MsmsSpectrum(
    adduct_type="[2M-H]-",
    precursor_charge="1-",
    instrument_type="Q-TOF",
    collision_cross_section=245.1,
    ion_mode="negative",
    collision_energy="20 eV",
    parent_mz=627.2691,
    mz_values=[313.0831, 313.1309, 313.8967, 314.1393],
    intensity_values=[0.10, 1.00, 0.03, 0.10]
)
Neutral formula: C16H18N4O3
Proposed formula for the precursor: C32H35N8O6-
Ring/double-bond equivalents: 10
